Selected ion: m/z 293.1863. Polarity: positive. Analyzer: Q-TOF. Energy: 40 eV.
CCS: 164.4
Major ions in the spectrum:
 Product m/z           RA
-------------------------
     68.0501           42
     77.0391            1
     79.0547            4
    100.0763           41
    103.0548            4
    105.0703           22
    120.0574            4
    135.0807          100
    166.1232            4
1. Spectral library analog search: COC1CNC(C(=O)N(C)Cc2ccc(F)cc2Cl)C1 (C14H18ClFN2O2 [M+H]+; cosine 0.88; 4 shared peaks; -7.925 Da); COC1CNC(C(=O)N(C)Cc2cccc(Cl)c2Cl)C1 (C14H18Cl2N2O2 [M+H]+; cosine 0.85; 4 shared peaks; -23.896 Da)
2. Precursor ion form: [M+H]+
3. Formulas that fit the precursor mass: C16H24N2O3 (+1.1 ppm), C14H26F2N2S (+1.9 ppm), C15H29ClO3 (-5.1 ppm), C16H27ClF2 (+7.1 ppm), C14H21FN6 (-7.4 ppm); 13 CHNOPSFCl formulas within 10 ppm
4. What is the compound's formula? C16H24N2O3
5. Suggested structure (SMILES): COc1ccccc1CCN(C)C(=O)C1CC(OC)CN1
